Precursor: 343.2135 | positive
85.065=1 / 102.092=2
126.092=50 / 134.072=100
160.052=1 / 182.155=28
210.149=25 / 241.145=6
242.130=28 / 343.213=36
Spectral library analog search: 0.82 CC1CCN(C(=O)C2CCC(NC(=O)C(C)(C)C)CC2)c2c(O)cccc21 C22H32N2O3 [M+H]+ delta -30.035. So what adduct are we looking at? [M+H]+. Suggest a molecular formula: C19H26N4O2. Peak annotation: 182.155 C11H20NO+, 134.072 C7H8N3+, 126.092 C7H12NO+. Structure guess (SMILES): CC(C)(C)C(=O)NC1CCC(C(=O)Nc2ccc3c[nH]nc3c2)CC1. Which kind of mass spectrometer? Bruker timsTOF Pro 2. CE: 20 eV. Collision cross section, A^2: 202.3.
